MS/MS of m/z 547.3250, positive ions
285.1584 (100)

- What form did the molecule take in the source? [2M+Na]+
- Neutral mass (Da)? 262.1681
- Which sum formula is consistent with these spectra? C15H22N2O2
- Give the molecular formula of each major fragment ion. 285.1584 C15H22N2NaO2+
- Instrument: Bruker timsTOF Pro 2
- Which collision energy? 20 eV
- Collision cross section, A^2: 233.9
